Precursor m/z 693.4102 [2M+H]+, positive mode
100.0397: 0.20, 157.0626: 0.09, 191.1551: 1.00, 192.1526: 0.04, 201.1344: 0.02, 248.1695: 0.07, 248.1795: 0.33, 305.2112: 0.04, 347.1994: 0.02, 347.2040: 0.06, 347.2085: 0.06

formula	C18H26N4O3
smiles	CC(=O)NCC(=O)NCC(=O)Nc1cccc(N2CCCCCC2)c1
name	N-({[3-(azepan-1-yl)phenyl]carbamoyl}methyl)-2-acetamidoacetamide
instrument	Bruker timsTOF Pro 2
collision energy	60 eV
